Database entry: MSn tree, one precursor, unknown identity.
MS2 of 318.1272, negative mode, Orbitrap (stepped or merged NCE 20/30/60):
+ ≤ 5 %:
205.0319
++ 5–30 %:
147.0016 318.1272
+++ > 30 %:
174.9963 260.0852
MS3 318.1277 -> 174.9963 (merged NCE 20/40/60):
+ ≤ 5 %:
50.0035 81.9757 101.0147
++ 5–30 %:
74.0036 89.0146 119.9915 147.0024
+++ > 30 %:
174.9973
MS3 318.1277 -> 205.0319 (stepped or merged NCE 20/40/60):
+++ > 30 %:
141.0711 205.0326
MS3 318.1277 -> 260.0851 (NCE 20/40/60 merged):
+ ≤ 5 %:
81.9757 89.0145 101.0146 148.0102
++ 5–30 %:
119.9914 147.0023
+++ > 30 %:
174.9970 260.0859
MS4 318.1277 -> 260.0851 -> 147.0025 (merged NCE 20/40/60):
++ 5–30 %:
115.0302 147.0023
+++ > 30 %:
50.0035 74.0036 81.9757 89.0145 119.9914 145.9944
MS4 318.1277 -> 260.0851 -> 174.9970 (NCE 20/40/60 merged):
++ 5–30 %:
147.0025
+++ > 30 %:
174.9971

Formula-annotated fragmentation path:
C16H20N3O2S- -(C8H17NO)-> C8H3N2OS-
C16H20N3O2S- -(C3H6O)-> C13H14N3OS- -(C6H11NO)-> C7H3N2S-
C16H20N3O2S- -(C3H6O)-> C13H14N3OS- -(C5H11N)-> C8H3N2OS-
Question: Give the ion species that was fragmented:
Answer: [M-H]-
Question: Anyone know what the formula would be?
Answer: C16H21N3O2S
Question: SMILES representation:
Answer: CC1(C)Cc2c(sc(NC(=O)N3CCCCC3)c2C#N)CO1
